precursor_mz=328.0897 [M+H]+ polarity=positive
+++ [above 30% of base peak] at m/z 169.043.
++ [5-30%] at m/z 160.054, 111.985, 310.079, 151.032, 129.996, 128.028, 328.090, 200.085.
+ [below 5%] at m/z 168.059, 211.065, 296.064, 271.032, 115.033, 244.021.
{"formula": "C12H17N5O2S2", "smiles": "O=C(NCC(C)Nc1nc(CCOC)ns1)c1ccsn1", "instrument": "Orbitrap ID-X", "collision_energy": "NCE 30%"}
